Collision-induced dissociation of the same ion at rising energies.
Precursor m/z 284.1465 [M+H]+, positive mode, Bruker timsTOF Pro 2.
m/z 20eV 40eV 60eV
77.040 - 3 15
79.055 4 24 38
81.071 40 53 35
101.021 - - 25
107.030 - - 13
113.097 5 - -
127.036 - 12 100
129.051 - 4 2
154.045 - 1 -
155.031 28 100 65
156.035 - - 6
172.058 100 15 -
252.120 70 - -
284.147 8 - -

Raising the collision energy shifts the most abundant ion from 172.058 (C8H8F2NO+) to 127.036 (C7H5F2+).
Based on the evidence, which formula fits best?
C15H19F2NO2
Compound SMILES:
COC1CCC(NC(=O)c2cc(F)c(C)cc2F)CC1
